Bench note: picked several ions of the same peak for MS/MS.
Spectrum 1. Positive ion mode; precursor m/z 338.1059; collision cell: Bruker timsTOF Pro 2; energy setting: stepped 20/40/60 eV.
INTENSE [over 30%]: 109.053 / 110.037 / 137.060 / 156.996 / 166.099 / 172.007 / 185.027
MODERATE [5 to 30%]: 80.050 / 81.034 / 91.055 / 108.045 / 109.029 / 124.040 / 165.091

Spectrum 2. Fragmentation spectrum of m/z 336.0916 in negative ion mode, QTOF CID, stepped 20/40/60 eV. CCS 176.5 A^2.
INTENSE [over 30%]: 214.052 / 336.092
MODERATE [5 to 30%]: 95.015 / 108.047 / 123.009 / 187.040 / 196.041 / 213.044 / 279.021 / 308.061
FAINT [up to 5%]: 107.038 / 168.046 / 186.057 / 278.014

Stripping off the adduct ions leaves 337.0986 from 338.1059 as [M+H]+; 337.0989 from 336.0916 as [M-H]-.
1. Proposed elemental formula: C16H19NO5S
2. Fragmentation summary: from the [M+H]+ precursor, 185.027 C8H9O3S+, 172.007 C6H6NO3S+, 166.099 C10H14O2+, 137.060 C8H9O2+, 109.053 C6H7NO+
3. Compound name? 2,5-diethoxy-N-(3-hydroxyphenyl)benzene-1-sulfonamide
4. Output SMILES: CCOc1ccc(OCC)c(S(=O)(=O)Nc2cccc(O)c2)c1
